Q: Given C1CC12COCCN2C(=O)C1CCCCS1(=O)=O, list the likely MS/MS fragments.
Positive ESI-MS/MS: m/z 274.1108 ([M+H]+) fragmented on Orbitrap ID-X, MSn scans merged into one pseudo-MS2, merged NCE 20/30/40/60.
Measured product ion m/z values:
[55.0178] 24 (C3H3O+); [67.0541] 24 (C5H7+); [68.0494] 21 (C4H6N+); [96.0807] 21 (C6H10N+); [114.0914] 100 (C6H12NO+); [204.0689] 61 (C8H14NO3S+); [205.0529] 76 (C8H13O4S+); [274.1110] 94 (C12H20NO4S+)
